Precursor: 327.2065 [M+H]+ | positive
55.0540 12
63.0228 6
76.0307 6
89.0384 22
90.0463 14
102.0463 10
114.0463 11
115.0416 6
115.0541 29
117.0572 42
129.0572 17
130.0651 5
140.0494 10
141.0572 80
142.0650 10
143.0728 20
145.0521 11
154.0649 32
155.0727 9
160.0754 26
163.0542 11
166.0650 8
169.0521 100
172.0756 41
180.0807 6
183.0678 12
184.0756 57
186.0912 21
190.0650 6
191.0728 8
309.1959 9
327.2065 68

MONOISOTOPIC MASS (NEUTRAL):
326.1994
Which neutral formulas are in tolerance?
C20H26N2O2 (-0.6 ppm), C17H30ClF3 (+1.3 ppm), C12H28ClFN6O (-1.5 ppm); 13 CHNOPSFCl formulas within 5 ppm
What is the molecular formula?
C20H26N2O2
Assign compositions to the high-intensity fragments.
184.0756 C12H10NO+; 169.0521 C11H7NO+; 141.0572 C10H7N+
State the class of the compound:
Cinchona alkaloids
Predicted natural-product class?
Alkaloids > Tryptophan alkaloids
What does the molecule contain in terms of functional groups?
alcohol, methoxy, tertiary amine, benzene ring, pyridine, piperidine
Structure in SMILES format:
CCC1CN2CCC1CC2C(O)c1ccnc2ccc(OC)cc12
Identity:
hydroquinidine
Dominant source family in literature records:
Rubiaceae
Which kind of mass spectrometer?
Orbitrap ID-X, MSn scans merged into one pseudo-MS2
Collision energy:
merged NCE 20/40/45/60
